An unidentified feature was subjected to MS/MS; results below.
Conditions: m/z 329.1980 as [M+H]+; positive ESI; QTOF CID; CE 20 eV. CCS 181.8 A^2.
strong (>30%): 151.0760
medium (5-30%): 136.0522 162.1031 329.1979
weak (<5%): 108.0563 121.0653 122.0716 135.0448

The [M+H]+ assignment implies a neutral mass of 329.1980 - 1.0073 = 328.1907 Da.
Taking C18H24N4O2 from the 30 candidates at 10 ppm (+2.4 ppm error, RDBE 9).
Explaining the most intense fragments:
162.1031 C9H12N3+, loss of C9H13NO2
151.0760 C9H11O2+, loss of C9H14N4
Fragment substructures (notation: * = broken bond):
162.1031 *C1CCN(c2ncccn2)CC1
151.0760 *Cc1cccc(OC)c1OC
Annotated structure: N-[(2,3-dimethoxyphenyl)methyl]-1-(pyrimidin-2-yl)piperidin-4-amine (C18H24N4O2), COc1cccc(CNC2CCN(c3ncccn3)CC2)c1OC
